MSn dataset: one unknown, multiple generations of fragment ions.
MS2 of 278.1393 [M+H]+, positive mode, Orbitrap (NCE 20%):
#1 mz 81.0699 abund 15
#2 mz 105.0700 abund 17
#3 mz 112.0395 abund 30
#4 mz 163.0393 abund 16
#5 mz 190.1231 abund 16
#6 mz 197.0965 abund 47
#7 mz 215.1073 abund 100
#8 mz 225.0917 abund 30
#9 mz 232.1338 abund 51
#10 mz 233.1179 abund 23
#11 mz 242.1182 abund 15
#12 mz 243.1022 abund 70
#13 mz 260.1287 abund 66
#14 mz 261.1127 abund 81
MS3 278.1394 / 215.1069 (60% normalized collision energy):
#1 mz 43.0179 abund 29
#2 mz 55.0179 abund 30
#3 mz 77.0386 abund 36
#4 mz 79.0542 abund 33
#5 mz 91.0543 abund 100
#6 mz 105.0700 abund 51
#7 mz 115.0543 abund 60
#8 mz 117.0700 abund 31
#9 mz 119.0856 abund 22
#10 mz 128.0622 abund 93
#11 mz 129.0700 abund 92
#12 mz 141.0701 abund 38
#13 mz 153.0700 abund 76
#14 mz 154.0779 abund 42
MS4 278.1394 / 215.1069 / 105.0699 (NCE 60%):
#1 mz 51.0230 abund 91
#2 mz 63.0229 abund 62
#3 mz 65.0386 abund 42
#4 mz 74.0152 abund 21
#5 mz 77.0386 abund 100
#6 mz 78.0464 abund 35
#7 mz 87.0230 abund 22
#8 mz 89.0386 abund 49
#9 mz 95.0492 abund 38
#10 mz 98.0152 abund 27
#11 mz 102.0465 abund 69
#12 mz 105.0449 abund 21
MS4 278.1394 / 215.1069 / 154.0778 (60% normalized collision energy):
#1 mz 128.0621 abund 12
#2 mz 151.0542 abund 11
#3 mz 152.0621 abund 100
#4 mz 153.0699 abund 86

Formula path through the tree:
C15H20NO4+, minus CH5NO2 gives C14H15O2+, minus C6H6O2 gives C8H9+
State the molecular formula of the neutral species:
C15H19NO4
2D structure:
CC(=CC(=O)CC12C(=O)OC3(C)CCC1CC32)C(N)=O
What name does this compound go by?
Pinthunamide
